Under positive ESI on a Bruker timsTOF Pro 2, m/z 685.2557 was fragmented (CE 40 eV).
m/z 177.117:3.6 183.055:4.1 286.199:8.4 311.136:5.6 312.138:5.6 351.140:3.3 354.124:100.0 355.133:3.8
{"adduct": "[2M+Na]+", "formula": "C17H18FN3O3", "groups": "amide; methoxy; benzene ring; pyrimidine; aryl fluoride", "smiles": "Fc1ccc(OC)c(C(C)NC(=O)c2cc(=O)[nH]c(C3CC3)n2)c1", "name": "2-cyclopropyl-N-[1-(5-fluoro-2-methoxyphenyl)ethyl]-6-oxo-1,6-dihydropyrimidine-4-carboxamide"}
